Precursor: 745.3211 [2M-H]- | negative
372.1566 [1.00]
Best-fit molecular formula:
C19H23N3O5
Assigned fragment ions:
372.1566 C19H22N3O5-
Instrument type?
Bruker timsTOF Pro 2
Collision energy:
20 eV
CCS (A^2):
267.8
